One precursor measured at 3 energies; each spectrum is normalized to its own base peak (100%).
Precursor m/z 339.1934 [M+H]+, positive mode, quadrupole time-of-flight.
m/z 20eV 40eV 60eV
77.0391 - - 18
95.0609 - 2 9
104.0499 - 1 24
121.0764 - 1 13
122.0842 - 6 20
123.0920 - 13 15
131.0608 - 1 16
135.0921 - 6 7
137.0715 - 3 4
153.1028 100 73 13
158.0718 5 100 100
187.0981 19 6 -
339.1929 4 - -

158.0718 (C9H8N3+) becomes the base peak at high energy, while 153.1028 (C8H13N2O+) holds that role at low energy.
- Label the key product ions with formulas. 187.0981 C10H11N4+, 158.0718 C9H8N3+, 153.1028 C8H13N2O+, 131.0608 C8H7N2+, 123.0920 C7H11N2+, 122.0842 C7H10N2+, 121.0764 C7H9N2+, 104.0499 C7H6N+
- What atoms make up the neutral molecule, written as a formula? C18H22N6O
- Candidate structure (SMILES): Cn1nccc1C1OCCC1CNCc1cccc(-n2cncn2)c1
